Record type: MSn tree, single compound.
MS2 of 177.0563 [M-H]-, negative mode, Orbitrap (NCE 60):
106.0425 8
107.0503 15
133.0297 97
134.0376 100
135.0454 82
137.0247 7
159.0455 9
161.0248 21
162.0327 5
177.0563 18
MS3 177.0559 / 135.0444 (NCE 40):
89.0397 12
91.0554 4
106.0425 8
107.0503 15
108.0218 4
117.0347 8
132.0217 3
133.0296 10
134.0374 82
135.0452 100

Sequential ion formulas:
C10H9O3-, minus C2H2O gives C8H7O2-
{"formula": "C10H10O3", "class": "Phenylpropanoids and polyketides > Cinnamic acids and derivatives", "np_class": "Shikimates and Phenylpropanoids > Phenylpropanoids (C6-C3)", "smiles": "Oc1ccc(C=CC(C)=O)cc1O", "name": "Osmundacetone"}
